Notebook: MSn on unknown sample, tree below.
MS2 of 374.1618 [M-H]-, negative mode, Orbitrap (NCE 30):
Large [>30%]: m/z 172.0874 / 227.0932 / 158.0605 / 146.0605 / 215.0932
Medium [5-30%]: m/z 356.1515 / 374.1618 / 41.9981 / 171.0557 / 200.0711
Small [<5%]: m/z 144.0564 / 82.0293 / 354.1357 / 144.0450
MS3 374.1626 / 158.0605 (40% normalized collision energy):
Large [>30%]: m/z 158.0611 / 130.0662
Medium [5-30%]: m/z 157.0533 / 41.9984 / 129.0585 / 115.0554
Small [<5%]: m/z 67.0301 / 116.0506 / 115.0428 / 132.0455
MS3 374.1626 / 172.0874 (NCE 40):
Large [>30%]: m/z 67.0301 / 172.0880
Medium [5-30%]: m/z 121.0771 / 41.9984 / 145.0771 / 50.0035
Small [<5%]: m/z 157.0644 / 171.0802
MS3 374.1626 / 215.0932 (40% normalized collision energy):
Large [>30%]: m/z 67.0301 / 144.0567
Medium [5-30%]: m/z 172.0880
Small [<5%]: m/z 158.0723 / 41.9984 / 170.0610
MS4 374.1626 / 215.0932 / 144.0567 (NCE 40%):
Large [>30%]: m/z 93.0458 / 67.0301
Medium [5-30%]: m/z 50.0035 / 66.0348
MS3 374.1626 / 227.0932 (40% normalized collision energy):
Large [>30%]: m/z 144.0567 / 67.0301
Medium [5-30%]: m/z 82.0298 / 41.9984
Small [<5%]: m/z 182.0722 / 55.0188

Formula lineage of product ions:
C21H20N5O2-, minus C11H12N4O gives C10H8NO-
C21H20N5O2-, minus C11H10N2O2 gives C10H10N3-
C21H20N5O2-, minus C10H9NO gives C11H11N4O-, minus C3H5NO gives C8H6N3-
C21H20N5O2-, minus C9H9NO gives C12H11N4O-
{"formula": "C21H21N5O2", "smiles": "c1ccc2c(c1)NC(=O)C(CCC(=O)NCc1ccc(-n3ccnc3)nc1)C2"}
